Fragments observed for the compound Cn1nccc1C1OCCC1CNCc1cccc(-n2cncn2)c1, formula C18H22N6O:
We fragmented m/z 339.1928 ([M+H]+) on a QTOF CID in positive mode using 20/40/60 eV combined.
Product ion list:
+++ 30-100%: 153.1028 [C8H13N2O+], 158.0718 [C9H8N3+]. ++ 5-30%: 122.0841 [C7H10N2+], 123.0919 [C7H11N2+], 187.0981 [C10H11N4+]. + 0-5%: 77.0391 [C6H5+], 104.0501 [C7H6N+], 135.0920 [C8H11N2+].
CCS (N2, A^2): 174.5
